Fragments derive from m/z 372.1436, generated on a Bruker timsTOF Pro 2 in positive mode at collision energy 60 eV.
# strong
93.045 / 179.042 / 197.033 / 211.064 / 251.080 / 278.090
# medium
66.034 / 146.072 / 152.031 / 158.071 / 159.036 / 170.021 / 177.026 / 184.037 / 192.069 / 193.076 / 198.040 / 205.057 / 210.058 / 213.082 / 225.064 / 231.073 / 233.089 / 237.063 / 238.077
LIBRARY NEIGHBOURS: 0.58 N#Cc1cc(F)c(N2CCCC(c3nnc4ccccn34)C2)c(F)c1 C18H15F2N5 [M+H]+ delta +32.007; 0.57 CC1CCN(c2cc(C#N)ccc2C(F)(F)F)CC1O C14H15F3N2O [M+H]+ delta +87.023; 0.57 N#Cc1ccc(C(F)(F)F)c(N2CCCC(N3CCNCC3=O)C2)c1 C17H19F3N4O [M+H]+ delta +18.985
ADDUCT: [M+H]+
NEUTRAL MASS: 371.1358
FORMULA: C19H16F3N5
SMILES: C(F)(F)(F)c1ccc(N2CCC(c3nnc4ccccn34)CC2)cc1C#N
